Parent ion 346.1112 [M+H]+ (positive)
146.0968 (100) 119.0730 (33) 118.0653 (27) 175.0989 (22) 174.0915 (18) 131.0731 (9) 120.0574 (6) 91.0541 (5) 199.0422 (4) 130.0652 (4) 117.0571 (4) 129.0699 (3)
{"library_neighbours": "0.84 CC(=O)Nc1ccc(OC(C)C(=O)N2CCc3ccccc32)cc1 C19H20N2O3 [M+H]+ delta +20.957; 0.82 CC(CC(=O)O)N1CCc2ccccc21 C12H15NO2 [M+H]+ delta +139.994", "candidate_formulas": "C11H25ClN3O3PS (-1.0 ppm), C18H19NO4S (+1.3 ppm), C21H16ClN3 (+1.9 ppm); 75 CHNOPSFCl formulas within 10 ppm", "formula": "C18H19NO4S", "fragments": "175.0989 C11H13NO+; 174.0915 C11H12NO+; 146.0968 C10H12N+; 131.0731 C9H9N+; 120.0574 C8H8O+; 119.0730 C8H9N+; 118.0653 C8H8N+; 91.0541 C7H7+", "smiles": "CC(Oc1ccc(S(C)(=O)=O)cc1)C(=O)N1CCc2ccccc21", "name": "1-(2,3-dihydro-1H-indol-1-yl)-2-(4-methanesulfonylphenoxy)propan-1-one", "instrument": "Bruker timsTOF Pro 2", "collision_energy": "40 eV", "ccs": "187.6"}
